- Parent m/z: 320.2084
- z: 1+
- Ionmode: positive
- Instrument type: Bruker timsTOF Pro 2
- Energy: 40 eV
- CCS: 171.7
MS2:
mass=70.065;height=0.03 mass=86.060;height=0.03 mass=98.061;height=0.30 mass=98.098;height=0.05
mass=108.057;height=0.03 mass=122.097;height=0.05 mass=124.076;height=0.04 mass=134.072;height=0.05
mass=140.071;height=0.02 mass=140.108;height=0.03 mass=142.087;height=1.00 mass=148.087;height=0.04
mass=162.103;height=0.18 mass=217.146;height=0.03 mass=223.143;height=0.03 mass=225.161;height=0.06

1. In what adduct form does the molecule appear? [M+H]+
2. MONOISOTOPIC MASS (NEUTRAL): 319.2008
3. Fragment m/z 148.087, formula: C8H10N3+
4. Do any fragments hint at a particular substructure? 70.065 = pyrrolinium (proline/pyrrolidine immonium)
5. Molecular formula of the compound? C16H25N5O2
6. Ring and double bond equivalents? 7
7. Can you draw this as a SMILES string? O=C1CCCN1CC(O)CN1CCC(Nc2cccnn2)CC1
8. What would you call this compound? 1-(2-hydroxy-3-{4-[(pyridazin-3-yl)amino]piperidin-1-yl}propyl)pyrrolidin-2-one
